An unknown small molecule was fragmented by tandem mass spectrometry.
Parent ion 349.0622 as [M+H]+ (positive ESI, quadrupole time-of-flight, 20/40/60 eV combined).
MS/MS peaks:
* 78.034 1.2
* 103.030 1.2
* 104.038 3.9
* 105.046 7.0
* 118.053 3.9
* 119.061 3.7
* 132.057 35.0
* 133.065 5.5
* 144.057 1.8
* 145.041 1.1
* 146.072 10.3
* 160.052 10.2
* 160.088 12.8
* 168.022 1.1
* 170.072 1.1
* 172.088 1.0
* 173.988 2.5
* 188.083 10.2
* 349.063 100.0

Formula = C16H14Cl2N4O
Smiles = CCN(CC(=O)Nc1c(Cl)cccc1Cl)c1ccc(C#N)nc1
